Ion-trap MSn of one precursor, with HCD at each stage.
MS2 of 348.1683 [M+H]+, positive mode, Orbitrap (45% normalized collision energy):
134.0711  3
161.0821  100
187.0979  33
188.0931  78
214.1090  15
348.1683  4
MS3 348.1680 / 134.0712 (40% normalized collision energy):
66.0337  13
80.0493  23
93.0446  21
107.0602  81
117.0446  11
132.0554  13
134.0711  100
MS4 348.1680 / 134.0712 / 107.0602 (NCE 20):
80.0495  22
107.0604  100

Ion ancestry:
C17H18N9+, minus C10H10N6 gives C7H8N3+, minus CHN gives C6H7N2+
FORMULA	C17H17N9
SMILES	c1cnn(-c2cc(N3CCN(c4nccn5nccc45)CC3)ncn2)c1
NAME	4-(1H-pyrazol-1-yl)-6-(4-{pyrazolo[1,5-a]pyrazin-4-yl}piperazin-1-yl)pyrimidine
